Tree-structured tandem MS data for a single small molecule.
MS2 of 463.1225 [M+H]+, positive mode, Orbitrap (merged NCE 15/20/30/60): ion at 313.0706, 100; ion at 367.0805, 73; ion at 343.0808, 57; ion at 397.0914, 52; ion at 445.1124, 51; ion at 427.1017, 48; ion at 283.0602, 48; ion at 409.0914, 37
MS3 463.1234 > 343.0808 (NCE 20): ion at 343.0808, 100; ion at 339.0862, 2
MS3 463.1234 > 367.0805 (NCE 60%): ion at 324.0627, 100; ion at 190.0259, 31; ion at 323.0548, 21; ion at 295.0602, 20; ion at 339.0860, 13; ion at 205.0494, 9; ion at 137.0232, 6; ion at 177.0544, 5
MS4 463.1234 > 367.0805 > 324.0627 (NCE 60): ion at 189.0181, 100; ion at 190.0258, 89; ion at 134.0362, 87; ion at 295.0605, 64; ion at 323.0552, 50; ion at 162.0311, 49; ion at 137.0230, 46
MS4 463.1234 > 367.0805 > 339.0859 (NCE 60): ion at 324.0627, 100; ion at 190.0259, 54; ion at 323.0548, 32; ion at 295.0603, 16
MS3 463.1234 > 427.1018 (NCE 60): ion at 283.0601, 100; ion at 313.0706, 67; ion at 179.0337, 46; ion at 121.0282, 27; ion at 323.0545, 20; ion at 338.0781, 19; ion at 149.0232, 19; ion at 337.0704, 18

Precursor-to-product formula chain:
C22H23O11+ -(C4H8O4)-> C18H15O7+
C22H23O11+ -(C2H8O4)-> C20H15O7+ -(C2H3O)-> C18H12O6+
C22H23O11+ -(C2H8O4)-> C20H15O7+ -(CO)-> C19H15O6+
C22H23O11+ -(H4O2)-> C22H19O9+
{"formula": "C22H22O11", "class": "Flavonoids", "smiles": "Oc1cc(-c2cc(=O)c3c(O)c(C4OC(CO)C(O)C(O)C4O)c(OC)cc3o2)ccc1O", "name": "Swertiajaponin"}
